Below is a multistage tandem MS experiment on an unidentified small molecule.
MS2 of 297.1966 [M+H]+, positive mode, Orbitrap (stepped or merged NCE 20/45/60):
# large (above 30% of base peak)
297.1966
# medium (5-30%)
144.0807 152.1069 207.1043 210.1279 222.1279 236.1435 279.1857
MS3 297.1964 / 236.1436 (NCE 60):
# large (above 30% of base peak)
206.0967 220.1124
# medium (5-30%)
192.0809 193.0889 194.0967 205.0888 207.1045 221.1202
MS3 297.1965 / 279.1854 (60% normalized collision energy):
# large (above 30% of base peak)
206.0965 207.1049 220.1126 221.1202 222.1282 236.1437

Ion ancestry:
C19H25N2O+, minus C2H7NO gives C17H18N+
C19H25N2O+, minus H2O gives C19H23N2+
Formula: C19H24N2O
Np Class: Alkaloids / Tryptophan alkaloids / Aspidosperma type
Smiles: CCC12CCCN3CCc4c(n(c5ccccc45)C(O)C1)C32
Name: 14-Isoeburnamine
Reported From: Kopsia arborea, Kopsia officinalis, Leuconotis griffithii and 19 more
